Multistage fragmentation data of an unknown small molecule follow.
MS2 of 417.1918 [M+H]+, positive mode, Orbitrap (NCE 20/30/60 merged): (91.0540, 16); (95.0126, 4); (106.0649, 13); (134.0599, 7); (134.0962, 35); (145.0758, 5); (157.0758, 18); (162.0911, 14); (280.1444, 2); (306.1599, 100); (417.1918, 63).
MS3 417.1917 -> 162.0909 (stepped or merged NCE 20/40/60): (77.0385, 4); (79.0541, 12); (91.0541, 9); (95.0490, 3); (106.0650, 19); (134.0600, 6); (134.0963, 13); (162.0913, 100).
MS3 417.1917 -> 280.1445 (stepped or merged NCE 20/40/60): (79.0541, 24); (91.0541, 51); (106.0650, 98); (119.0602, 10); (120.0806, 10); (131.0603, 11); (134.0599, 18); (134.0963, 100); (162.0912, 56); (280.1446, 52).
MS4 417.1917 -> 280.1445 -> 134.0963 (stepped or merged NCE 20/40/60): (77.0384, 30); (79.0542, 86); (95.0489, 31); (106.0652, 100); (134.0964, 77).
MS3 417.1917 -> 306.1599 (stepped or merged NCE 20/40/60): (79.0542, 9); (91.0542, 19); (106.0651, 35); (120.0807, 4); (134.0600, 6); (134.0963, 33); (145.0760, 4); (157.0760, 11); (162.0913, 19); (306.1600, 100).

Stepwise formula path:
C24H25N4O3+ -(C14H13N3O2)-> C10H12NO+
C24H25N4O3+ -(C7H7NO2)-> C17H18N3O+ -(C8H6N2O)-> C9H12N+
C24H25N4O3+ -(C5H5NO2)-> C19H20N3O+
1. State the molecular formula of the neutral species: C24H24N4O3
2. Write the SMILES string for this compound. CCN(C(=O)Cn1c(C(C)NC(=O)c2ccco2)nc2ccccc21)c1ccccc1
